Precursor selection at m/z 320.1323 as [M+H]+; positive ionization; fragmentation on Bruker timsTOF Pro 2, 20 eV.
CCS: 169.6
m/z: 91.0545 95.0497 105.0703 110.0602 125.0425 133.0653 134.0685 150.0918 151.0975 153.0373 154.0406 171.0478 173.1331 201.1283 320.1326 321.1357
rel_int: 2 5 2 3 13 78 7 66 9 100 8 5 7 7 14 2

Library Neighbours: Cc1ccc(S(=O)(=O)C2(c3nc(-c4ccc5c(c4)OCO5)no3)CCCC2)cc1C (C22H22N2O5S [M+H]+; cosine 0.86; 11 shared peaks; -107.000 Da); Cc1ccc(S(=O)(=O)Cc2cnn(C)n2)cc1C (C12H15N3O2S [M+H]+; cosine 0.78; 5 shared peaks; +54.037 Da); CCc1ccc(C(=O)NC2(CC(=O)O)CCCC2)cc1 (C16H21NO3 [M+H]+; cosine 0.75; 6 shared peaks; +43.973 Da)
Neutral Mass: 319.1242
Formula: C17H21NO3S
Fragments: 171.0478 C8H11O2S+, 153.0373 C8H9OS+, 150.0918 C9H12NO+, 133.0653 C9H9O+, 125.0425 C7H9S+, 110.0602 C6H8NO+, 95.0497 C6H7O+
Smiles: C#CCNC(=O)C1(S(=O)(=O)c2cc(C)ccc2C)CCCC1
Name: 1-(2,5-dimethylbenzenesulfonyl)-N-(prop-2-yn-1-yl)cyclopentane-1-carboxamide
